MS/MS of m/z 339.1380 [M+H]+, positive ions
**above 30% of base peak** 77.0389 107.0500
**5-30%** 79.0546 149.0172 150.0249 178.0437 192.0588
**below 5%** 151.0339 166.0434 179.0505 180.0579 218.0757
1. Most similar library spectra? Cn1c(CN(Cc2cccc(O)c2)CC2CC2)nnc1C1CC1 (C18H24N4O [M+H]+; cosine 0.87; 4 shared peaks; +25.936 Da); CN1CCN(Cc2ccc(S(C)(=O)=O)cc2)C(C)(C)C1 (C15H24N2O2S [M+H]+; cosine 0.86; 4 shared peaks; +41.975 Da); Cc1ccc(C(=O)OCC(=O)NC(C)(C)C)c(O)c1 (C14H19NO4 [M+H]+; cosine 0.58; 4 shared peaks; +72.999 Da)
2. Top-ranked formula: C16H22N2O4S
3. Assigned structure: C1CN(C(=O)C2CCS(=O)(=O)C2)CCN1Cc1cccc(O)c1
4. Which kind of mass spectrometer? Bruker timsTOF Pro 2
5. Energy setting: 60 eV
6. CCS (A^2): 170.0
